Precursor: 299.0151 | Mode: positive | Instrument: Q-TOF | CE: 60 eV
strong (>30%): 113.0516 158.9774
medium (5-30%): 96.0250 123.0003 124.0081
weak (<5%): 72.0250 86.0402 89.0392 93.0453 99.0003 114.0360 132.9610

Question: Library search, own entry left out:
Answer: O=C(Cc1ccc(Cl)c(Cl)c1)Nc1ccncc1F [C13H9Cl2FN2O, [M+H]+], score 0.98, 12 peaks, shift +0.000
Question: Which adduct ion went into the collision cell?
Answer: [M+H]+
Question: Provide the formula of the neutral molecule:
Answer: C13H9Cl2FN2O
Question: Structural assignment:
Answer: O=C(Cc1cc(Cl)ccc1Cl)Nc1ccncc1F
